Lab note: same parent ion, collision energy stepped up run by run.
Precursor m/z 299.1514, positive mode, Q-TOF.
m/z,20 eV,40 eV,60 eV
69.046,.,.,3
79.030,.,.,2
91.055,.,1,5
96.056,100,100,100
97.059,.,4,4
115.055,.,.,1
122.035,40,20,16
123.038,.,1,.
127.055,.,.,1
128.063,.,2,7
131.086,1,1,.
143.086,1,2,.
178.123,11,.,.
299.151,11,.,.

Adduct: [M+H]+
Fragments: 178.123 C11H16NO+, 122.035 C5H4N3O+, 96.056 C4H6N3+
Formula: C16H18N4O2
Smiles: O=C(NCC1CCOC1c1ccccc1)Nc1ccnnc1
Name: 3-{[(2S,3R)-2-phenyloxolan-3-yl]methyl}-1-(pyridazin-4-yl)urea
